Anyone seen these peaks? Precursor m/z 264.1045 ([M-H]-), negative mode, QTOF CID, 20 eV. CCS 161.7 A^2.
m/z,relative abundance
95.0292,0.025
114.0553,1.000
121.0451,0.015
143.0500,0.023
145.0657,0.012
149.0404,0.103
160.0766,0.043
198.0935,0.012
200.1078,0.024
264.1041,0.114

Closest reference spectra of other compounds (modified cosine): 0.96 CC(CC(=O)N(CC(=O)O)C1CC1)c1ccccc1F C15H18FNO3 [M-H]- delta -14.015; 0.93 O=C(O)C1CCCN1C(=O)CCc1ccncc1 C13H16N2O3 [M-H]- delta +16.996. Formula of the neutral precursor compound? C14H16FNO3. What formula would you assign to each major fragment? 160.0766 C10H10NO-; 149.0404 C9H6FO-; 114.0553 C5H8NO2-. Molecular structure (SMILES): O=C(O)CN(C(=O)CCc1ccccc1F)C1CC1.
